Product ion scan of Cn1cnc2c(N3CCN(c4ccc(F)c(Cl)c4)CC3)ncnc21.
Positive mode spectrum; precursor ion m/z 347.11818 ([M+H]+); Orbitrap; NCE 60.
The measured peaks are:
176.09291:999[C8H10N5+] 149.08194:156 135.06624:108[C6H7N4+] 44.04932:99[C2H6N+] 133.05057:67[C6H5N4+] 202.10857:59[C10H12N5+] 136.05545:53[C8H7FN+] 172.03227:51[C8H8ClFN+] 108.05529:44 156.00076:41[C7H4ClFN+] 150.07727:21[C6H8N5+]
